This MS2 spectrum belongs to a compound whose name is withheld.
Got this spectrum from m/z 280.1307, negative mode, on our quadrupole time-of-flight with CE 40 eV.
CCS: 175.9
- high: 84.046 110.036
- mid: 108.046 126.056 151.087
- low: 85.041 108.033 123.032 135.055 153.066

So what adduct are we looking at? [M-H]-
Give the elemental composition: C13H19N3O4
What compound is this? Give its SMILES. CC(NC(=O)C1(C(=O)O)CC1)c1nc(C(C)(C)C)no1
